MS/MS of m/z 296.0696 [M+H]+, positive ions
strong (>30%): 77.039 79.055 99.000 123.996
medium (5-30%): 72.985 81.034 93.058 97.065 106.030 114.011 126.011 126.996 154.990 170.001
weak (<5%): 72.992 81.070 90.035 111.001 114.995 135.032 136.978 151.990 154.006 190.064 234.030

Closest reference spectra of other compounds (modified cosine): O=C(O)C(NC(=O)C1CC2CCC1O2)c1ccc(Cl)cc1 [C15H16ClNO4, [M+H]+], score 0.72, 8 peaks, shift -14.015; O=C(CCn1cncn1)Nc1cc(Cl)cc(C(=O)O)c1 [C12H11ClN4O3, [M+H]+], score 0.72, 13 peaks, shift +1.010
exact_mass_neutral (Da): 295.0611
Formula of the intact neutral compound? C14H14ClNO4
What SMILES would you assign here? O=C(O)c1cc(Cl)cc(NC(=O)C2CC3CCC2O3)c1
Name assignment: 3-chloro-5-{7-oxabicyclo[2.2.1]heptane-2-amido}benzoic acid
Which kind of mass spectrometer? Bruker timsTOF Pro 2
Collision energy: 60 eV
